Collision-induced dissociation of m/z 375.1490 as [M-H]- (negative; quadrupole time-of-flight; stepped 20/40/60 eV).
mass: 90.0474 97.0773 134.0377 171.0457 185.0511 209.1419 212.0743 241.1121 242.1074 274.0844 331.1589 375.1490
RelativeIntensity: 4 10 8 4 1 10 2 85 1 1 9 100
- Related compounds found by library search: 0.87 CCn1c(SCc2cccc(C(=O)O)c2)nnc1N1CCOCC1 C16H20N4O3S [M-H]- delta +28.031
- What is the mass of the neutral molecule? 376.1569
- Formula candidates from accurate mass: C15H28ClF3N2OS (-0.1 ppm), C18H24N4O3S (-1.7 ppm), C16H18F2N8O (-2.4 ppm), C18H22ClFN6 (-4.2 ppm), C14H24N4O8 (-8.3 ppm); 102 CHNOPSFCl formulas within 10 ppm
- Suggest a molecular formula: C18H24N4O3S
- Which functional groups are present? carboxylic acid, thioether, benzene ring, morpholine
- Structure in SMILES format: CC(C)Cn1c(SCc2ccc(C(=O)O)cc2)nnc1N1CCOCC1
- Give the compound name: 4-({[4-(2-methylpropyl)-5-(morpholin-4-yl)-4H-1,2,4-triazol-3-yl]sulfanyl}methyl)benzoic acid
